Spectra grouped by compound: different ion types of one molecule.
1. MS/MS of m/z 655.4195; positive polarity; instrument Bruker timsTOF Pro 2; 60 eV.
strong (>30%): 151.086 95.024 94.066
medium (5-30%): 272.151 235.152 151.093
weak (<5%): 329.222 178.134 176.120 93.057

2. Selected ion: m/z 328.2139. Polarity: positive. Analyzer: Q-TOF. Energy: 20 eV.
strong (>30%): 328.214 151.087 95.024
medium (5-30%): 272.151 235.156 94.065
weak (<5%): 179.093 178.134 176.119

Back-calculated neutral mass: 327.2061 from 655.4195 as [2M+H]+; 327.2066 from 328.2139 as [M+H]+.
1. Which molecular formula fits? C18H25N5O
2. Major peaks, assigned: from the [2M+H]+ precursor, 272.151 C14H18N5O+, 151.086 C8H11N2O+, 95.024 C4H3N2O+, 94.066 C6H8N+, 93.057 C6H7N+
3. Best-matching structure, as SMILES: CC(C)(C)n1cc(C(=O)N2CCN(Cc3cccnc3)CC2)cn1
